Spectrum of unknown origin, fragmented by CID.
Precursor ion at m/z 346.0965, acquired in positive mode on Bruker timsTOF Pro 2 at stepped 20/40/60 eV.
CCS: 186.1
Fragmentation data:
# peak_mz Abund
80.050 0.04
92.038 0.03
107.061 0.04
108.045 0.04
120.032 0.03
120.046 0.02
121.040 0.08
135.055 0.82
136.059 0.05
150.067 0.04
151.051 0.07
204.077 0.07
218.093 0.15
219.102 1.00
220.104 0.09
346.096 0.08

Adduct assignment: [M+H]+. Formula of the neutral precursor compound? C17H16ClN3O3. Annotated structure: COc1cnccc1-c1noc(C(C)(C)Oc2ccc(Cl)cc2)n1.
